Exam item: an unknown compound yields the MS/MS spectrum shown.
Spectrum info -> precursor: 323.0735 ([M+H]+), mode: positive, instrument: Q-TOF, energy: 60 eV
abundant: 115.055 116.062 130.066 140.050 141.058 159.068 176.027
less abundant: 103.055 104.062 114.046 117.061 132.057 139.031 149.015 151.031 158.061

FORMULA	C14H15ClN4OS
SMILES	CC(NC(=O)N1CCc2cc(Cl)ccc2C1)c1csnn1
